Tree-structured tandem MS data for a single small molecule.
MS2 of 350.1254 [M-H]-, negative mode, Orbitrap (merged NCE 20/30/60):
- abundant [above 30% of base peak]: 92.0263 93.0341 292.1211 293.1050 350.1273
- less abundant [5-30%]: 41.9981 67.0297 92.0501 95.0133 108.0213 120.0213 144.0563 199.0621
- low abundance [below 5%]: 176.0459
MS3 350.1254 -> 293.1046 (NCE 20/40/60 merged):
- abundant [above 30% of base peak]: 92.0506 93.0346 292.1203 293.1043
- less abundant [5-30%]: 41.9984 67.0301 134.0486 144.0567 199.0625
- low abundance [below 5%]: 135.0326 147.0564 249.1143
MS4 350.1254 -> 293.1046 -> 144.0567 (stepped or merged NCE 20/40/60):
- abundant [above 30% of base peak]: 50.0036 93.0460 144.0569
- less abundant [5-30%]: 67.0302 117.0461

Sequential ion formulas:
C18H16N5O3- -(C2H3NO)-> C16H13N4O2- -(C8H7NO2)-> C8H6N3-
Question: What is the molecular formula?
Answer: C18H17N5O3
Question: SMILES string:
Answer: NC(=O)COc1ccc(C(=O)NCc2ccnc(-n3ccnc3)c2)cc1
